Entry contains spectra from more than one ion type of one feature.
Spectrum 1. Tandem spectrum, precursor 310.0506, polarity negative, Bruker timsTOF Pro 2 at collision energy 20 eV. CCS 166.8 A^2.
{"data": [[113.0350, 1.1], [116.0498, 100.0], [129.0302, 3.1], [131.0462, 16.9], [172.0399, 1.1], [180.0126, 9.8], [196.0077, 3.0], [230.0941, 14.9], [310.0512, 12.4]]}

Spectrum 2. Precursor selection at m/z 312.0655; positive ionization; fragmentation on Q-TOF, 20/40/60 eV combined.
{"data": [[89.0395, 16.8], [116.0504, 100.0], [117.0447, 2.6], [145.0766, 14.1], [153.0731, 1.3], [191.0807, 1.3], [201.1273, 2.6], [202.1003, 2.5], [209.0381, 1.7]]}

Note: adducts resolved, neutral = 311.0579 from 310.0506 as [M-H]-; 311.0582 from 312.0655 as [M+H]+.
Provide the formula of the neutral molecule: C12H13N3O5S. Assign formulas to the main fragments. from the [M-H]- precursor, 180.0126 C8H6NO2S-, 131.0462 C4H7N2O3-, 129.0302 C4H5N2O3-, 116.0498 C8H6N-. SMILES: O=C(CNS(=O)(=O)Cc1ccc(C#N)cc1)NCC(=O)O.
